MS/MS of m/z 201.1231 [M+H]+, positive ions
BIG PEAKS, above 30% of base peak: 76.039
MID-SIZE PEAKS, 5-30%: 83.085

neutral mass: 200.1161
formula: C9H16N2O3
fragments: 83.085 C6H11+, 76.039 C2H6NO2+
class: Carboxylic acids and derivatives
name: N-[(CYCLOHEXYLAMINO)CARBONYL]GLYCINE
smiles: O=C(O)CNC(=O)NC1CCCCC1
instrument: Orbitrap ID-X
collision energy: 20% (normalized)
